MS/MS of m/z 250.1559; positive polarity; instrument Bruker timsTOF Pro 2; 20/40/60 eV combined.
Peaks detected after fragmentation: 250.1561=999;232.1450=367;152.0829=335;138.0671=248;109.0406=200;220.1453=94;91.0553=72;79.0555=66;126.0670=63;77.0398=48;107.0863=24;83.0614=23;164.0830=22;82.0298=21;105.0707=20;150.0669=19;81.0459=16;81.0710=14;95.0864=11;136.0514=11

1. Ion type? [M+H]+
2. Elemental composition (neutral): C13H19N3O2
3. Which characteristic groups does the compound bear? methoxy, aniline nitrogen, pyrimidine
4. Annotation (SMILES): COc1ccnc(N2CCCC3(CCO3)CC2)n1
